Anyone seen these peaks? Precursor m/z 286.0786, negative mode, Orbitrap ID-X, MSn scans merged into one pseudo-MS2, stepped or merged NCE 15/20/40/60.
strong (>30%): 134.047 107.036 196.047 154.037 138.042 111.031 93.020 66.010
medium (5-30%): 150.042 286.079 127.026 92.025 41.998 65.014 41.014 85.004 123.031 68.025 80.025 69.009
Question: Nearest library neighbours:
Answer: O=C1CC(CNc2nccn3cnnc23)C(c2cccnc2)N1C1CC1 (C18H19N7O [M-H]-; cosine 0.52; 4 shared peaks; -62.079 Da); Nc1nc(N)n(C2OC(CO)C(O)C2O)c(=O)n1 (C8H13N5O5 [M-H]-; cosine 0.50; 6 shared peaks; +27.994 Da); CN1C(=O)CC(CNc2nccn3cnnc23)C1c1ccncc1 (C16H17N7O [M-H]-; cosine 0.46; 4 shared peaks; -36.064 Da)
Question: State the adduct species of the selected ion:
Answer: [M-H]-
Question: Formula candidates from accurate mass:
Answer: C10H20ClFNO3P (+1.9 ppm), C9H13N5O6 (-2.5 ppm), C15H11F2N3O (-4.0 ppm), C9H19ClFN3O2S (-4.1 ppm); 18 CHNOPSFCl formulas within 5 ppm
Question: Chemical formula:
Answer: C9H13N5O6
Question: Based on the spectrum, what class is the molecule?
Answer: Organic oxygen compounds > Organooxygen compounds > Carbohydrates and carbohydrate conjugates
Question: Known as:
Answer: Clitocine
Question: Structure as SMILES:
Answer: Nc1ncnc(NC2OC(CO)C(O)C2O)c1[N+](=O)[O-]
Question: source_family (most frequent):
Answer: Tricholomataceae
